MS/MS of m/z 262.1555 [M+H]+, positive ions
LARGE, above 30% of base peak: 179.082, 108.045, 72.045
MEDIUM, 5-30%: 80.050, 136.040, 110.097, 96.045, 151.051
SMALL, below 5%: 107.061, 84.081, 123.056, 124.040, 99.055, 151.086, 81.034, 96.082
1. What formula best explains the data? C14H19N3O2
2. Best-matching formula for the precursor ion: C14H20N3O2+
3. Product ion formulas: 179.082 C9H11N2O2+, 108.045 C6H6NO+, 72.045 C3H6NO+
4. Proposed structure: O=C(NCCN1CC=CCC1)c1cc(C2CC2)no1
5. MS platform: Bruker timsTOF Pro 2
6. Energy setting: 40 eV
7. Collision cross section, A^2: 165.2
